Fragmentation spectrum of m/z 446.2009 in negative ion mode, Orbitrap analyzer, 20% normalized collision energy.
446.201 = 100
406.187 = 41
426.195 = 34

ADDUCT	[M-H]-
FORMULA	C22H27F2N5O3
FRAGMENTS	426.195 C22H25FN5O3-, 406.187 C22H24N5O3-
SMILES	CC(F)(F)c1ccc(Cn2cc(CCNC(=O)C34CCC(C(=O)O)(CC3)CC4)nn2)nc1
